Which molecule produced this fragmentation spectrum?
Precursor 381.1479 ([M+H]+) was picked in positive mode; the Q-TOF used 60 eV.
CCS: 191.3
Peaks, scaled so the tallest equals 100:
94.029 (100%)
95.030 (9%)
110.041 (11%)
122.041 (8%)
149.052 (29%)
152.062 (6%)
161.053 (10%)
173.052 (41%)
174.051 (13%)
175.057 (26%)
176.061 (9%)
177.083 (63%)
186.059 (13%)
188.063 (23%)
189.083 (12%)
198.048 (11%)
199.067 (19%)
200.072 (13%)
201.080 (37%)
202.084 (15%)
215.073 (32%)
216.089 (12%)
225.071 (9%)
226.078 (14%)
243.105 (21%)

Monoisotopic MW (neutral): 380.1397
Q: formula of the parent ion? C19H18FN6O2+
Major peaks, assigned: 243.105 C13H12FN4+, 226.078 C13H9FN3+, 215.073 C11H8FN4+, 199.067 C12H8FN2+, 188.063 C10H7FN3+, 186.059 C11H7FN2+, 173.052 C10H6FN2+, 94.029 C5H4NO+
m/z 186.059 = C11H7FN2+
Mass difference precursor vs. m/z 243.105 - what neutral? C6H6N2O2
Which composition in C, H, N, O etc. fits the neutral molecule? C19H17FN6O2
What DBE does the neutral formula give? 14
Identify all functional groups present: amide; phenol; aniline nitrogen; nitrile; benzene ring; pyridine; pyrazole
Any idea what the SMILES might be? N#Cc1c(CCCNC(=O)c2ncccc2O)nn(-c2ccc(F)cc2)c1N
